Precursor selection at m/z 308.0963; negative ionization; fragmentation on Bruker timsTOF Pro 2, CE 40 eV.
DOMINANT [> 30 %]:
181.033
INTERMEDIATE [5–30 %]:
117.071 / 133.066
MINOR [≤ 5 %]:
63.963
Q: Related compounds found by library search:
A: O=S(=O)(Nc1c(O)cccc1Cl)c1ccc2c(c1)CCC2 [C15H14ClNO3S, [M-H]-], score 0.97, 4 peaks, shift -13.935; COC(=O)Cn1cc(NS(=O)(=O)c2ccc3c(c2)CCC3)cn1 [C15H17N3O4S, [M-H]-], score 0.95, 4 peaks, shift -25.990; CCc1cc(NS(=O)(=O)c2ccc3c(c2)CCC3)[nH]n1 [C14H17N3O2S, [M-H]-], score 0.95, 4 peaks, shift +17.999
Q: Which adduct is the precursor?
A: [M-H]-
Q: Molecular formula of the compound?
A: C15H19NO4S
Q: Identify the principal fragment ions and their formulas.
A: 181.033 C9H9O2S-; 117.071 C9H9-
Q: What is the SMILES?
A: CC1CCN(S(=O)(=O)c2ccc3c(c2)CCC3)C1C(=O)O
